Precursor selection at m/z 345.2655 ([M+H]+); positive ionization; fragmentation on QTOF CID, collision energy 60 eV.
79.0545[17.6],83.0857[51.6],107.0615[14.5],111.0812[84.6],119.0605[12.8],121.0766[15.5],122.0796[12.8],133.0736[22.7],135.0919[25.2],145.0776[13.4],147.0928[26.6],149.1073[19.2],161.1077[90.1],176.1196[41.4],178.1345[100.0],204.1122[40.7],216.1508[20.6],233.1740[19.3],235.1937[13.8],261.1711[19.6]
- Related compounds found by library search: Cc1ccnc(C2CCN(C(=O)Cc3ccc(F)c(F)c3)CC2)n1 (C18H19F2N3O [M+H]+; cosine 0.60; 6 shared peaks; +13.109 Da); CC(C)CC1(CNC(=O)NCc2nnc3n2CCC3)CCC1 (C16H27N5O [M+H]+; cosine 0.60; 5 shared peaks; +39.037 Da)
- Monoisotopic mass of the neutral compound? 344.2576
- Give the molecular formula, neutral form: C20H32N4O
- What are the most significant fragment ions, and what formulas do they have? 178.1345 C10H16N3+; 176.1196 C10H14N3+; 161.1077 C10H13N2+; 111.0812 C7H11O+; 83.0857 C6H11+
- SMILES: CCCC1(C(=O)N2CCC(c3cc(C4CCNCC4)n[nH]3)CC2)CC1
